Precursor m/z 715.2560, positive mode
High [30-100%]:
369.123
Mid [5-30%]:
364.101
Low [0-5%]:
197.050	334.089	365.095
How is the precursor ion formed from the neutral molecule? [2M+Na]+. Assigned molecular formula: C18H19FN2O4. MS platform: Bruker timsTOF Pro 2. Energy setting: 40 eV. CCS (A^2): 251.0.
